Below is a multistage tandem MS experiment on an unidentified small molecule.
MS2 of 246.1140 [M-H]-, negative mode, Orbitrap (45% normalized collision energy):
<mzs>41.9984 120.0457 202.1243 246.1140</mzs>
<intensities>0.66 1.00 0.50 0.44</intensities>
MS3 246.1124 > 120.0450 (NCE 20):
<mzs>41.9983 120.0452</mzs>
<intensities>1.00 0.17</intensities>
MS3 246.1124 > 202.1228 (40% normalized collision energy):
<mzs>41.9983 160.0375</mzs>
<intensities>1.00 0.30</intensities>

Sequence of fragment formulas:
C14H16NO3- -(C7H10O2)-> C7H6NO-
C14H16NO3- -(CO2)-> C13H16NO-
Top-ranked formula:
C14H17NO3
Translate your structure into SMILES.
C1CC(C)(C(=O)O)CCN1C(=O)c1ccccc1
